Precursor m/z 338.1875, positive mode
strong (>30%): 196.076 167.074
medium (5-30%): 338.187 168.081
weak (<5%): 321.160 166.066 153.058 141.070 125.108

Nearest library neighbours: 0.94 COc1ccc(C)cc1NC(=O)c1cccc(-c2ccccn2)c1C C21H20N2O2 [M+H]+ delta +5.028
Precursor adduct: [M+H]+
Formulas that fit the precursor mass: C19H28ClNO2 (-1.9 ppm), C20H23N3O2 (+3.5 ppm), C10H27N9S2 (-8.5 ppm); 28 CHNOPSFCl formulas within 10 ppm
Chemical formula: C20H23N3O2
Q: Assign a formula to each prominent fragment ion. 196.076 C13H10NO+; 168.081 C12H10N+; 167.074 C12H9N+
Deduced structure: Cc1c(C(=O)NC2CCCC(C(N)=O)C2)cccc1-c1ccccn1
Which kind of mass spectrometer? Bruker timsTOF Pro 2
Which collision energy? 20/40/60 eV combined
Collision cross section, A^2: 176.2
